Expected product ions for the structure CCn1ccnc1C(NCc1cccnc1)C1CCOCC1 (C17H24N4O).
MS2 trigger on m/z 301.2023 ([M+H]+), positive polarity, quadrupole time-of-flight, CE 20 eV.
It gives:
97.076 / 14.3 C5H9N2+, 163.123 / 10.0 C10H15N2+, 175.124 / 3.8 C11H15N2+, 193.134 / 100.0 C11H17N2O+, 205.134 / 5.3 C12H17N2O+, 301.203 / 3.6 C17H25N4O+
